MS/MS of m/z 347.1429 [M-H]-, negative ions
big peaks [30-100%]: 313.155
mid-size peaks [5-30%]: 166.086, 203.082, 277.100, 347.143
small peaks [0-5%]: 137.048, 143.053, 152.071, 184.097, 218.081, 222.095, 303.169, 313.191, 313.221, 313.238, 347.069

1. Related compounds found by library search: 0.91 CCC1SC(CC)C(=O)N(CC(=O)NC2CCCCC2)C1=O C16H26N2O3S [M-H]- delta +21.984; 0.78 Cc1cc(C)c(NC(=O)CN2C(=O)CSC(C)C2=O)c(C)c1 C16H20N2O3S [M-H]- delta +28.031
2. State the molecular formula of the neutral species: C18H24N2O3S
3. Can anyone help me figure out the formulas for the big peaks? 313.155 C18H21N2O3-, 277.100 C14H17N2O2S-, 203.082 C11H11N2O2-, 166.086 C9H12NO2-, 143.053 C7H11OS-
4. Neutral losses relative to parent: H2S (hydrogen sulfide) to 313.155
5. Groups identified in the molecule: amide, imide, thioether, benzene ring
6. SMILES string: c1(C)c(C)cccc1NC(=O)CN1C(=O)C(CC)SC(CC)C1=O
7. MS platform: Orbitrap ID-X
8. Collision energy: 20% (normalized)
